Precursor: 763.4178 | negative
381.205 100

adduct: [2M-H]-
formula: C20H26N6O2
instrument: Bruker timsTOF Pro 2
collision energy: 20 eV
ccs: 270.0
